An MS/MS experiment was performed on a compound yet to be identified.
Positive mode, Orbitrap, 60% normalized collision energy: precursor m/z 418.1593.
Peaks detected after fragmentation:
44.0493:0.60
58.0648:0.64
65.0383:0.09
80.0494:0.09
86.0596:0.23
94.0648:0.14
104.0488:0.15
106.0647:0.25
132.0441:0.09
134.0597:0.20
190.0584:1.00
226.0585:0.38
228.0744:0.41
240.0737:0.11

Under [M+H]+, neutral M equals 418.1593 - 1.0073 = 417.1520 Da.
Only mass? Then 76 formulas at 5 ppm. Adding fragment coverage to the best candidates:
C19H18F3N7O -1.1 ppm, 100%
C14H24N7O6P -1.3 ppm, 96%
C16H25ClFN7OS +1.5 ppm, 100%
C15H25FN7O2PS +2.0 ppm, 100%
Coverage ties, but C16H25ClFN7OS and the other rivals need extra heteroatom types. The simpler C19H18F3N7O is right (-1.1 ppm; RDBE 13).
Fragments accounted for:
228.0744 C10H9F3N3+, loss of C9H10N4O
226.0585 C10H7F3N3+, loss of C9H12N4O
190.0584 C7H7F3N3+, loss of C12H12N4O
106.0647 C7H8N+, loss of C12H11F3N6O
86.0596 C4H8NO+, loss of C15H11F3N6
58.0648 C3H8N+, loss of C16H11F3N6O
44.0493 C2H6N+, loss of C17H13F3N6O
Bond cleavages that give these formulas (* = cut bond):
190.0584 *CN(C*)c1nccc(C(F)(F)F)n1
The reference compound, FC(F)(F)c1ccnc(N2CC3CN(C(=O)Cn4nnc5ccccc54)CC3C2)n1, has the formula C19H18F3N7O.
